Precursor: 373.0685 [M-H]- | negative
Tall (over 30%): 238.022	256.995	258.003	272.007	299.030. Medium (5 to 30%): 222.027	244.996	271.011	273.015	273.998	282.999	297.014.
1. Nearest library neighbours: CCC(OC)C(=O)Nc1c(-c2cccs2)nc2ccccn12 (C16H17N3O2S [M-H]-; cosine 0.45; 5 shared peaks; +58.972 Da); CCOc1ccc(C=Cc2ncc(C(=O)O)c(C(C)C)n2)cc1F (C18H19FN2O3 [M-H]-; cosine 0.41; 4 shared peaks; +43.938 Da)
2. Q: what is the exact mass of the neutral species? 374.0757
3. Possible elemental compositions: C15H14ClF3N4O2 (+0.1 ppm), C17H14N2O8 (+2.0 ppm), C20H19ClO3S (+3.8 ppm); 84 CHNOPSFCl formulas within 5 ppm
4. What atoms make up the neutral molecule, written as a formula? C15H14ClF3N4O2
5. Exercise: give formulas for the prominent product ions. 273.015 C10H5ClF3N4-
6. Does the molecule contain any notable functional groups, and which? alcohol, nitrile, pyridine, morpholine, trifluoromethyl, aryl chloride
7. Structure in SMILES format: Cc1[nH]c2c(N3CCOC(CO)C3)c(C#N)c(C(F)(F)F)nc2c1Cl
8. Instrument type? Orbitrap ID-X
9. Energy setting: NCE 60%
